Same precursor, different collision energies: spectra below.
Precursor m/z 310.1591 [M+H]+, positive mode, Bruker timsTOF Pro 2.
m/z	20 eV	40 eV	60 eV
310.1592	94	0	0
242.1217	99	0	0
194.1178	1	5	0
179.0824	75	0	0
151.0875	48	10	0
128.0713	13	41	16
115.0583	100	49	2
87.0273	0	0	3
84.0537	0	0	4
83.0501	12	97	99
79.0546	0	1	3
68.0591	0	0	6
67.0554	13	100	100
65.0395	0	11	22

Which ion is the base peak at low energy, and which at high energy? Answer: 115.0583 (C6H11S+) and 67.0554 (C5H7+), respectively.
MS2 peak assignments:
242.1217 C12H20NO2S+; 179.0824 C9H11N2O2+; 151.0875 C8H11N2O+; 128.0713 C6H10NO2+; 115.0583 C6H11S+; 83.0501 C5H7O+; 67.0554 C5H7+; 65.0395 C5H5+
Formula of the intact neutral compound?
C15H23N3O2S
Which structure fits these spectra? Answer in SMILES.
CSC1(CNC(=O)C2OCCC2Cn2cccn2)CCC1
